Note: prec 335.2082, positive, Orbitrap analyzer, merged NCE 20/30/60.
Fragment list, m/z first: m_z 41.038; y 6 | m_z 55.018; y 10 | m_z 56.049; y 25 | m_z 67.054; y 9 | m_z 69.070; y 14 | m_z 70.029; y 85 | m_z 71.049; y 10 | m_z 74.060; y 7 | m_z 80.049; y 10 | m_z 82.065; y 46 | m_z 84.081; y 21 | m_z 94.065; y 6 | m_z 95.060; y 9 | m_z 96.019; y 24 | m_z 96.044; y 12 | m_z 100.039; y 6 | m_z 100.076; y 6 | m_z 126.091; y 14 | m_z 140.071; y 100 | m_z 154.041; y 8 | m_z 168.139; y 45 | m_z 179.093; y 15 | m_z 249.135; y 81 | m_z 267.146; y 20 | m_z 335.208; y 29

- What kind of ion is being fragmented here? [M+H]+
- What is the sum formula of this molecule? C17H26N4O3
- Structure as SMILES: O=C(c1cn(C2CCC2O)nn1)N1CCC(OC2CCCC2)CC1
